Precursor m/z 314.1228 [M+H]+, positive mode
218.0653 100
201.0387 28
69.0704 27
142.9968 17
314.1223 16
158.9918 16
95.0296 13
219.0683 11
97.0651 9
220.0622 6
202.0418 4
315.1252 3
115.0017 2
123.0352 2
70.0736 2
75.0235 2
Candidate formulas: C15H20FNO3S (+2.3 ppm), C10H16ClN9O (-3.5 ppm), C13H20ClN5S (+8.7 ppm); 38 CHNOPSFCl formulas within 10 ppm
So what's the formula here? C15H20FNO3S
Fragment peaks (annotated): 218.0653 C9H13FNO2S+; 201.0387 C9H10FO2S+; 69.0704 C5H9+
Deduced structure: C1CCC(C(=O)NCCCS(=O)(=O)c2ccccc2F)C1
Instrument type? Bruker timsTOF Pro 2
CE: 20/40/60 eV combined
CCS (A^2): 169.9
